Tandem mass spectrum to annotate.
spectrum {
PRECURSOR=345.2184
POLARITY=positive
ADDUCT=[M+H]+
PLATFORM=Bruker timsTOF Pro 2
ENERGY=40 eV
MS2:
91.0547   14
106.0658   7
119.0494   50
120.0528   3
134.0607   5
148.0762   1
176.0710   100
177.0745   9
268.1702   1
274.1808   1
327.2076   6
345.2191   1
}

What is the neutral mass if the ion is [M+H]+? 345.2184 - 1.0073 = 344.2111 Da.
Even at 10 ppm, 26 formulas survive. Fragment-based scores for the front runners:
C13H28N8OS +1.3 ppm, 39%
C20H28N2O3 +3.3 ppm, 90%
C14H29N6O2P +6.3 ppm, 40%
C13H25FN8O2 +7.8 ppm, 37%
Taking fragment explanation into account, C20H28N2O3 ranks highest (+3.3 ppm; RDBE 8).
Can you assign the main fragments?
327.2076 C20H27N2O2+, loss of water (H2O)
176.0710 C10H10NO2+, loss of C10H19NO
134.0607 C8H8NO+, loss of C12H21NO2
119.0494 C8H7O+, loss of C12H22N2O2
106.0658 C7H8N+, loss of C13H21NO3
91.0547 C7H7+, loss of C13H22N2O3; benzyl/tropylium
Annotation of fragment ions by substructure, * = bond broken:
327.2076 *C1CCC2(CC1)CCN(C(=O)c1cccc(CNC(C)=O)c1)CC2
176.0710 *C(=O)c1cccc(CNC(C)=O)c1
119.0494 *Cc1cccc(C(*)=O)c1
106.0658 *NCc1cccc(*)c1
Pretty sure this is N-[(3-{9-hydroxy-3-azaspiro[5.5]undecane-3-carbonyl}phenyl)methyl]acetamide, C20H28N2O3, SMILES CC(=O)NCc1cccc(C(=O)N2CCC3(CCC(O)CC3)CC2)c1.
